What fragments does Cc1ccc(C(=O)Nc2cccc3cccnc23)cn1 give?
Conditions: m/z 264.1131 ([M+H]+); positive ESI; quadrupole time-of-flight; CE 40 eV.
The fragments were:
intense [> 30 %]	92.0498 [C6H6N+], 120.0448 [C7H6NO+]
moderate [5–30 %]	65.0385, 128.0497 [C9H6N+], 246.1022 [C16H12N3+]
faint [≤ 5 %]	101.0387
